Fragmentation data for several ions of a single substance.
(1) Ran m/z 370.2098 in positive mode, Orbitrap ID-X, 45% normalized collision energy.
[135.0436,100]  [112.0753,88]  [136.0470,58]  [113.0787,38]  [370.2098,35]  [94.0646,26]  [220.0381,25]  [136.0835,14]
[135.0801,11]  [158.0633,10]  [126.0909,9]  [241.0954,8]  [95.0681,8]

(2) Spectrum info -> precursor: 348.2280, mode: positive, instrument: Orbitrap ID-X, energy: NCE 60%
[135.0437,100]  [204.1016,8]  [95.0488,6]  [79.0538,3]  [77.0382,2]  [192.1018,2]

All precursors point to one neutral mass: 347.2206 from 370.2098 as [M+Na]+, 347.2207 from 348.2280 as [M+H]+.
MolecularFormula: C19H29N3O3. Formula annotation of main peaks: from the [M+Na]+ precursor, 135.0436 C8H7O2+; 126.0909 C7H12NO+; 112.0753 C6H10NO+; 94.0646 C6H8N+. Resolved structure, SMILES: CCN(CC)C(=O)CN1CCCN(C(=O)c2ccccc2OC)CC1.
